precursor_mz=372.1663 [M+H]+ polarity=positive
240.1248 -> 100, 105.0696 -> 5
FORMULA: C18H21N5O4
FRAGMENTS: 240.1248 C13H14N5+, 105.0696 C8H9+
SMILES: OCC1OC(n2cnc3c(NCCc4ccccc4)ncnc32)C(O)C1O
INSTRUMENT: Orbitrap ID-X
COLLISION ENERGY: 30% (normalized)
